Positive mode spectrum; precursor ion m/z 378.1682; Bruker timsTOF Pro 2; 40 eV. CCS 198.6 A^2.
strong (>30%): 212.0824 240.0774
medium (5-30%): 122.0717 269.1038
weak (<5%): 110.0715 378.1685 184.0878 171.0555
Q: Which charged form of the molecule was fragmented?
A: [M+H]+
Q: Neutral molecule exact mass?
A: 377.1600
Q: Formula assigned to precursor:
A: C19H20N7O2+
Q: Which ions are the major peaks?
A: 240.0774 C13H10N3O2+; 212.0824 C12H10N3O+; 122.0717 C6H8N3+
Q: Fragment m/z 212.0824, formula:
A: C12H10N3O+
Q: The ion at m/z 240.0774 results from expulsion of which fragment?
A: C6H10N4
Q: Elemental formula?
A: C19H19N7O2
Q: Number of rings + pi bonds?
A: 14
Q: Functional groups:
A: amide, pyridine, furan, pyrazole
Q: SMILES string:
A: Cc1nn(C)c2nc(-c3ccco3)cc(C(=O)NCc3nnc4n3CCC4)c12
